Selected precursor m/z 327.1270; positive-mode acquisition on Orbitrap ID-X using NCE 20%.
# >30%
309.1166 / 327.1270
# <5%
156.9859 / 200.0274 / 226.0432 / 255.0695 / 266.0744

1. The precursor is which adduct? [M+H]+
2. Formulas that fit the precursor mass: C16H20ClFN2O2 (0.0 ppm), C11H17F3N4O4 (-1.4 ppm), C18H24Cl2O (-2.1 ppm); 26 CHNOPSFCl formulas within 5 ppm
3. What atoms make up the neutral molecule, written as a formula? C16H20ClFN2O2
4. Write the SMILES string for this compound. O=C(c1c(F)cccc1Cl)N1CCN(CC(O)C2CC2)CC1
